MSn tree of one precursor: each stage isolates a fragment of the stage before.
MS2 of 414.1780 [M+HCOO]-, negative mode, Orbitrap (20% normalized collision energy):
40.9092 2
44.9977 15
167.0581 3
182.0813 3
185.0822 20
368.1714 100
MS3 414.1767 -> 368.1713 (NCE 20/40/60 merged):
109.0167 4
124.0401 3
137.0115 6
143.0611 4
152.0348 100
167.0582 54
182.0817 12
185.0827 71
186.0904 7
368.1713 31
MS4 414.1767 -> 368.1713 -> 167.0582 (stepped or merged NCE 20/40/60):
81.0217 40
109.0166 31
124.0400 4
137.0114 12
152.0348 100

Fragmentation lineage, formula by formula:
C20H24N5O5- -(CH2O2)-> C19H22N5O3-
1. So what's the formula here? C19H23N5O3
2. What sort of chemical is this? Benzodiazines
3. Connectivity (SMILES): COc1cc(NCc2ccc3nc(N)nc(N)c3c2C)cc(OC)c1OC
4. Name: trimetrexate
